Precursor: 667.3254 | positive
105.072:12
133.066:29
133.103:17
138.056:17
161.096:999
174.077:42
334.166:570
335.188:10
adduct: [2M+H]+
formula: C18H23NO5
precursor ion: C36H47N2O10+
fragments: 334.166 C18H24NO5+; 174.077 C7H12NO4+; 161.096 C11H13O+
smiles: c1ccc2c(c1CC)OCCC2NC(=O)C1=CC(O)C(O)C(O)C1
instrument: Bruker timsTOF Pro 2
collision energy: 20/40/60 eV combined
ccs: 263.8
